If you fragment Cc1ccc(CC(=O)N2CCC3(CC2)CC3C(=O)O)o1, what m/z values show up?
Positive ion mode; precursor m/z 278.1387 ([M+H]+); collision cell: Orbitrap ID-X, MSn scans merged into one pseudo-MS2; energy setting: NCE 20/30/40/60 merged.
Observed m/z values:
43.0178	149
67.0541	151
79.0541	132
81.0697	214
91.0539	189
93.0696	248
95.0489	868
109.0647	314
110.0962	116
123.0439	226
136.0755	152
138.0912	999
152.0705	674
156.1017	196
260.1281	402
278.1388	347
